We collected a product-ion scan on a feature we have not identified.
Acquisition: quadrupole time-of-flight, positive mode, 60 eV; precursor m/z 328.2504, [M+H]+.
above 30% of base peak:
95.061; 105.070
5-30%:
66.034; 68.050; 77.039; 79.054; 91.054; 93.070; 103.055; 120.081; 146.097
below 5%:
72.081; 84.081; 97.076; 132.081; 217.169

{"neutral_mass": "327.2423", "diagnostic_ions": "91.054 = benzyl/tropylium; 77.039 = phenyl", "formula": "C19H29N5", "groups": "secondary amine; tertiary amine; benzene ring; piperazine; pyrazole", "smiles": "CCN1CCN(Cc2ccccc2CNCc2c[nH]nc2C)CC1"}
